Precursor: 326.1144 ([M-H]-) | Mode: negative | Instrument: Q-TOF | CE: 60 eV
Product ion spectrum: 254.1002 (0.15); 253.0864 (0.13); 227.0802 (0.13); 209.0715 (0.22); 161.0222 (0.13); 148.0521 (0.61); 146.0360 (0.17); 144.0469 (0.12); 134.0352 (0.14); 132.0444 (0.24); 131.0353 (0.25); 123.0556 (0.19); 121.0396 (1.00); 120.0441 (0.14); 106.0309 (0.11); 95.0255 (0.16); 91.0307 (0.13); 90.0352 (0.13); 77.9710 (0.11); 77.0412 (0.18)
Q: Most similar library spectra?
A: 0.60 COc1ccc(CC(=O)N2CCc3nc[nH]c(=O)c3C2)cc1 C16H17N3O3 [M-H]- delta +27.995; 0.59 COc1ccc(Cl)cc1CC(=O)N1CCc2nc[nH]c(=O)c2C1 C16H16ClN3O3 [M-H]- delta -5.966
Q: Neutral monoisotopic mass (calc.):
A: 327.1219
Q: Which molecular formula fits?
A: C17H17N3O4
Q: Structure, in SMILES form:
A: CCn1cnc2c(c1=O)CCN(C(=O)c1ccc(C(=O)O)cc1)C2
Q: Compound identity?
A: 4-{3-ethyl-4-oxo-3H,4H,5H,6H,7H,8H-pyrido[3,4-d]pyrimidine-7-carbonyl}benzoic acid
